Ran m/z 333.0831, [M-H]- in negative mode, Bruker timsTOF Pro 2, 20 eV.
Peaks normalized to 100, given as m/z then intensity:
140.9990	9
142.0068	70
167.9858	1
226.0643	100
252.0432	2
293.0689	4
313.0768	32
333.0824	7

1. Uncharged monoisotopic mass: 334.0896
2. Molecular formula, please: C14H17ClF2N2O3
3. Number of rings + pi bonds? 6
4. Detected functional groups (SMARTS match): urea, benzene ring, aryl chloride
5. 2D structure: O=C(NCC(F)F)Nc1cc(Cl)ccc1OCC1CCOC1
